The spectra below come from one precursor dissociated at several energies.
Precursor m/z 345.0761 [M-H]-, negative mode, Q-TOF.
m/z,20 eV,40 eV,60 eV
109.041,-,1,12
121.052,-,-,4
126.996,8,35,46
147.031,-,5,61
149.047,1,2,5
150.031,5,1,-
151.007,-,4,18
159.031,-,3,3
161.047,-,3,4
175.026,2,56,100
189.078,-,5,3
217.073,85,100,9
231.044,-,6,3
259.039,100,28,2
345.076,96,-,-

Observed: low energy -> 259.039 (C12H8ClN4O-) base peak; high energy -> 175.026 (C7H3N4O2-) base peak.
Annotated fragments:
259.039 C12H8ClN4O-; 217.073 C10H9N4O2-; 175.026 C7H3N4O2-; 147.031 C6H3N4O-; 126.996 C6H4ClO-
Anyone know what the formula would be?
C16H15ClN4O3
2D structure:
CC(C)(Oc1ccc(Cl)cc1)C(=O)Nc1nnc(-c2ccoc2)[nH]1
Known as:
2-(4-chlorophenoxy)-N-[5-(furan-3-yl)-4H-1,2,4-triazol-3-yl]-2-methylpropanamide
